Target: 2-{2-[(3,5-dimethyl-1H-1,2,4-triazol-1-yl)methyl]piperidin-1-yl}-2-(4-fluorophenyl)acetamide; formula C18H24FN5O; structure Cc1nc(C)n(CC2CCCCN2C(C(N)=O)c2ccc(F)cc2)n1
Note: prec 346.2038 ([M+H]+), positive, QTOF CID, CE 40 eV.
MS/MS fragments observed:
Mass	int
82.0650	6
96.0810	4
97.0451	5
98.0966	46
124.0559	100
126.0917	29
152.0509	20
195.1607	4
204.1187	31
220.1135	7
249.1400	12
301.1815	4
